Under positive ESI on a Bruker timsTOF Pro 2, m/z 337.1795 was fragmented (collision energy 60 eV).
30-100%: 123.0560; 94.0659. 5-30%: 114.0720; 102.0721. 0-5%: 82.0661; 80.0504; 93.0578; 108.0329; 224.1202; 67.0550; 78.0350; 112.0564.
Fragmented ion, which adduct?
[M+H]+
Formula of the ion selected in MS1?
C15H22FN6O2+
Assignment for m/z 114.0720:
C6H9FN+
Anyone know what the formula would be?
C15H21FN6O2
Substructures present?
amide; tertiary amine; pyrrolidine; pyrazole
Propose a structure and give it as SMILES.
CCc1cc(C(=O)NCC2CC(F)CN2Cc2noc(C)n2)[nH]n1
